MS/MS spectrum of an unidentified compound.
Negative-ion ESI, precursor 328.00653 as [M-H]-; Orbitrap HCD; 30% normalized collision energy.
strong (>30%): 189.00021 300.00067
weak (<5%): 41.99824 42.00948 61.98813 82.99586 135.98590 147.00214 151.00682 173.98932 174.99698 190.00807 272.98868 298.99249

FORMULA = C14H8ClN5OS
NAME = 1-(4-chlorophenyl)-5-[5-(2-thienyl)-4-isoxazolyl]-1H-tetraazole
SMILES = c1(-n2nnnc2-c2cnoc2-c2cccs2)ccc(Cl)cc1
